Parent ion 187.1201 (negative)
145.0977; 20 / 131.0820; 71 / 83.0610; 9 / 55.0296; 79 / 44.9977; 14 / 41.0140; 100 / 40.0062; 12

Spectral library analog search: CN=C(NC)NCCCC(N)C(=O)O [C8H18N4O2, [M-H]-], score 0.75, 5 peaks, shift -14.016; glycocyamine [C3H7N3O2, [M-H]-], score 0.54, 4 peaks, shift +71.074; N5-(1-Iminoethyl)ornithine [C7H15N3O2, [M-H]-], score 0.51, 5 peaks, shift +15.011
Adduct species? [M-H]-
Monoisotopic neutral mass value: 188.1273
Possible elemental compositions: C7H16N4O2 (+0.3 ppm)
Which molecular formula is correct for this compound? C7H16N4O2
Fragment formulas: 83.0610 C4H7N2-; 55.0296 C2H3N2-; 44.9977 CHO2-; 41.0140 CHN2-; 40.0062 CN2-
Which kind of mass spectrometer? Orbitrap ID-X
Collision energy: NCE 60
